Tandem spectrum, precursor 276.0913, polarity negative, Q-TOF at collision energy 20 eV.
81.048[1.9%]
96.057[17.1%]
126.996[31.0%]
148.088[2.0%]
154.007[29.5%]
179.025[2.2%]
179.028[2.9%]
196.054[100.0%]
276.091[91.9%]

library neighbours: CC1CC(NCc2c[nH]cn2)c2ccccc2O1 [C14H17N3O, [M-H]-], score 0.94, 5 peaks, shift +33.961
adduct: [M-H]-
formula: C14H16ClN3O
precursor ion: C14H15ClN3O-
name: 9-chloro-N-[(1H-imidazol-2-yl)methyl]-2,3,4,5-tetrahydro-1-benzoxepin-5-amine
smiles: C(NC1CCCOc2c(Cl)cccc21)c1ncc[nH]1
